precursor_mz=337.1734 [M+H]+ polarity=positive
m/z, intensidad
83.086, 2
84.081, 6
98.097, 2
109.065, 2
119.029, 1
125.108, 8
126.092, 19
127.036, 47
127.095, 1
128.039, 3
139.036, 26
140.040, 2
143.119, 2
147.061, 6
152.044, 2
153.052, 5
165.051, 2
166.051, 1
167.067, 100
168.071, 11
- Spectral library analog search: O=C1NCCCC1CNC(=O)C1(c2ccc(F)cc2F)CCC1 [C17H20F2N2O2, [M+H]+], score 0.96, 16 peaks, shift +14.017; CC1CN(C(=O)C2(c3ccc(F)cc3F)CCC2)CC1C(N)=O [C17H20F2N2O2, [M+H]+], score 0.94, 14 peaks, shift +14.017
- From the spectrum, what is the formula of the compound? C18H22F2N2O2
- What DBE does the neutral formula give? 8
- Structure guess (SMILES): c1(C2(C(=O)NC3CCC(=O)NC3(C)C)CCC2)ccc(F)cc1F
- Which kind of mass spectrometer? Bruker timsTOF Pro 2
- Energy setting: 40 eV
